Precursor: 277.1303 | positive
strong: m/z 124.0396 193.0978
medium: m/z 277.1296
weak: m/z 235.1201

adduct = [M+H]+
neutral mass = 276.1222
formula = C13H16N4O3
fragments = 193.0978 C10H13N2O2+; 124.0396 C6H6NO2+
groups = amide, pyrrolidine
smiles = CCc1ocnc1C(=O)N1CCCC1c1noc(C)n1
instrument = Bruker timsTOF Pro 2
collision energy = 20 eV
ccs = 157.4
